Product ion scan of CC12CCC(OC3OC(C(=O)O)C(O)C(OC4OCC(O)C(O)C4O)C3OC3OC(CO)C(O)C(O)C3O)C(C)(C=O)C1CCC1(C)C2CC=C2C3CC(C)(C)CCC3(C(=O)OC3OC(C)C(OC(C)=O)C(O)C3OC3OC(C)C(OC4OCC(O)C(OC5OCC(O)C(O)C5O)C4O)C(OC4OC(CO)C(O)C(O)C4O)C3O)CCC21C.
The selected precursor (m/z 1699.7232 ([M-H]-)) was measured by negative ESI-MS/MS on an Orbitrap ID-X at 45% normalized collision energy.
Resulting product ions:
71.0135 100 C3H3O2-
89.0241 60 C3H5O3-
113.0240 88 C5H5O3-
469.3317 57
